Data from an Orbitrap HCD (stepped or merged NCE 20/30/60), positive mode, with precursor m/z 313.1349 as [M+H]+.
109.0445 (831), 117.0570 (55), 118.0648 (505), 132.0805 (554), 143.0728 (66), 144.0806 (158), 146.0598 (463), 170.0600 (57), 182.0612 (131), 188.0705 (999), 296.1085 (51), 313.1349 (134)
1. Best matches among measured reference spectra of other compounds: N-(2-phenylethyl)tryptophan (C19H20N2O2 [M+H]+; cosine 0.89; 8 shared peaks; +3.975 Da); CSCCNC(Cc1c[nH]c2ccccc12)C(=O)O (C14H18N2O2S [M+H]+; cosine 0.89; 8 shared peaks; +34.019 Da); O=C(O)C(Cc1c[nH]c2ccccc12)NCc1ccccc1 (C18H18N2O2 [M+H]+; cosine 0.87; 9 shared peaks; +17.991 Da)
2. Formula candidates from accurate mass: C18H17FN2O2 (+0.7 ppm), C12H23Cl2FN4 (-2.4 ppm), C21H16N2O (+4.4 ppm); 21 CHNOPSFCl formulas within 5 ppm
3. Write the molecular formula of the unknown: C18H17FN2O2
4. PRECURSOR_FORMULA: C18H18FN2O2+
5. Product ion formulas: 188.0705 C11H10NO2+; 146.0598 C9H8NO+; 132.0805 C9H10N+; 118.0648 C8H8N+; 109.0445 C7H6F+
6. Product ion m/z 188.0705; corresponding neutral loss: C7H8FN
7. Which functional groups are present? carboxylic acid; secondary amine; benzene ring; indole; aryl fluoride
8. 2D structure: c1ccc2c(CC(NCc3ccccc3F)C(=O)O)c[nH]c2c1
9. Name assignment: N-(2-fluorobenzyl)tryptophan
